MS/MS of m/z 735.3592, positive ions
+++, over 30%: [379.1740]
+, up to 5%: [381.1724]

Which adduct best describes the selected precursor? [2M+Na]+. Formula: C19H24N4O3. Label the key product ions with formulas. 379.1740 C19H24N4NaO3+. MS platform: Bruker timsTOF Pro 2. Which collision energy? 20 eV. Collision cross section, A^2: 267.8.
